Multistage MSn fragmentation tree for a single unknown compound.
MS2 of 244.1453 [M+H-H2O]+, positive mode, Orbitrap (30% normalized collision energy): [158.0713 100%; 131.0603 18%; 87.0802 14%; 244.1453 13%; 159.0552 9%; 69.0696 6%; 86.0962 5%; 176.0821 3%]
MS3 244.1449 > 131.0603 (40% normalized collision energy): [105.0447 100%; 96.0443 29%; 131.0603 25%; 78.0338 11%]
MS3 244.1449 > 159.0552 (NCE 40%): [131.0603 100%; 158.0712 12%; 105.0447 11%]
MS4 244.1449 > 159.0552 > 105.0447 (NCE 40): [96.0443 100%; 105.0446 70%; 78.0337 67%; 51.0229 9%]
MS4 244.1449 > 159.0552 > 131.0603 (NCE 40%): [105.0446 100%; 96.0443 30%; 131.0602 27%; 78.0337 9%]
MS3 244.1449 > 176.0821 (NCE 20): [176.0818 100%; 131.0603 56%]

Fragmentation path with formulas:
C14H18N3O+ -(C6H11NO)-> C8H7N2+
C14H18N3O+ -(C5H11N)-> C9H7N2O+ -(C3H2O)-> C6H5N2+
C14H18N3O+ -(C5H11N)-> C9H7N2O+ -(CO)-> C8H7N2+
C14H18N3O+ -(C5H8)-> C9H10N3O+
What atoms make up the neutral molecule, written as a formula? C14H19N3O2. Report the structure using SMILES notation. c1(CC(=O)NC(C)(C)C(C)O)cn2ccccc2n1.
